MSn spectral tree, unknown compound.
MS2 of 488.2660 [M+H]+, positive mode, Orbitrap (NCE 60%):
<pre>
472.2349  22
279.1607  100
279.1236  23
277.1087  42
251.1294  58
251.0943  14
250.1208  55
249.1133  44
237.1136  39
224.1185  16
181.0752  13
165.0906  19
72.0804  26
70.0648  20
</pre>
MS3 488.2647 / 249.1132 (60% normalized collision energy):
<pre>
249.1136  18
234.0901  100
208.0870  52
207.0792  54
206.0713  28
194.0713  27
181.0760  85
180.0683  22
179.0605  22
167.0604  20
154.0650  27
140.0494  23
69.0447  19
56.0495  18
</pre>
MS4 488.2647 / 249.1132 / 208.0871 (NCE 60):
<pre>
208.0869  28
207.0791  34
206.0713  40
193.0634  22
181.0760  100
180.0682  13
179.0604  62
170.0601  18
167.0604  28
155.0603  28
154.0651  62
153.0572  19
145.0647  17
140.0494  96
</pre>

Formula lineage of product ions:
C28H34N5O3+, minus C13H21NO3 gives C15H13N4+, minus C2H3N gives C13H10N3+
Formula	C28H33N5O3
Name	2-[4-(diethylamino)-7-phenyl-5H-pyrrolo[3,2-d]pyrimidin-5-yl]-N-[2-(3,4-dimethoxyphenyl)ethyl]acetamide
Smiles	CCN(CC)c1ncnc2c(-c3ccccc3)cn(CC(=O)NCCc3ccc(OC)c(OC)c3)c12
